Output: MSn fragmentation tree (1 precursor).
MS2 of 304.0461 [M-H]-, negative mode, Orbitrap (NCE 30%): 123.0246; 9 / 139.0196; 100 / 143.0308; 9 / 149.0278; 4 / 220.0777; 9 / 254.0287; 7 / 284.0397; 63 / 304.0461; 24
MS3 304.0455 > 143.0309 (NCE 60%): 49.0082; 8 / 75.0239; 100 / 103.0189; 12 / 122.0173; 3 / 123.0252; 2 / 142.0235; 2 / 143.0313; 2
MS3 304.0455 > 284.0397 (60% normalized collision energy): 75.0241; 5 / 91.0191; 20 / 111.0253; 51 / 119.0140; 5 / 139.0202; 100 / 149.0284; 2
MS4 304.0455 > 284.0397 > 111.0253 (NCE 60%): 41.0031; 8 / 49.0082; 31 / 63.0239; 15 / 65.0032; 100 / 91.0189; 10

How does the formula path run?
C12H12F2NO4S- -(FH)-> C12H11FNO4S-
1. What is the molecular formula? C12H13F2NO4S
2. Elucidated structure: Cc1cc(F)c(S(=O)(=O)NC(=O)C2(C)COC2)cc1F
